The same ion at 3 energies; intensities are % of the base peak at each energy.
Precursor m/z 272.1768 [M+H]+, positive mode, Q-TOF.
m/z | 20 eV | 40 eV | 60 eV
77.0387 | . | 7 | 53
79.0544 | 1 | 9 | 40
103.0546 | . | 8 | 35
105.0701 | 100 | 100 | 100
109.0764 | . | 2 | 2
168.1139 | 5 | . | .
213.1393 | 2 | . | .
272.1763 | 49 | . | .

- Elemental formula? C16H21N3O
- Any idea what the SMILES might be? Cc1ccc(Cn2nc(C)c(CCC(N)=O)c2C)cc1
